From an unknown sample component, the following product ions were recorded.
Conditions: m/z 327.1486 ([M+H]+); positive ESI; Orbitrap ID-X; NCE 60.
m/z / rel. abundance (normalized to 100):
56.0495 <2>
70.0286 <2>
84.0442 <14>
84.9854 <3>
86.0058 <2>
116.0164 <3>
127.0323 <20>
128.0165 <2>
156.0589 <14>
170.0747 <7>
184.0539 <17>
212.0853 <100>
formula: C14H22N4O3S
name: 2-(morpholine-4-carbonyl)-4-[5-(propan-2-yl)-1,3,4-thiadiazol-2-yl]morpholine
smiles: CC(C)c1nnc(N2CCOC(C(=O)N3CCOCC3)C2)s1
